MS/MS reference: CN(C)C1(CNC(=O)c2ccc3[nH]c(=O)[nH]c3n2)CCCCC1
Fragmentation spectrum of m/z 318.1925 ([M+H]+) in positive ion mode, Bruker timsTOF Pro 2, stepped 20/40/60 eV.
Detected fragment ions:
67.054:70 79.029:45 93.070:34 95.086:320 106.040:54 107.024:53 134.035:877 162.030:999 179.057:603 273.135:589 318.193:573
Collision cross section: 179.8
